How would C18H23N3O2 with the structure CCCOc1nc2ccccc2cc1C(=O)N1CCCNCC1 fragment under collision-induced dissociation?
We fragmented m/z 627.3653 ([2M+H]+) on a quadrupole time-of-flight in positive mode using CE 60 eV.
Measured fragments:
214.087 100 C13H12NO2+
172.040 14 C10H6NO2+
174.055 13 C10H8NO2+
272.141 8 C15H18N3O2+
229.098 5 C13H13N2O2+
186.093 4 C12H12NO+
314.186 3 C18H24N3O2+
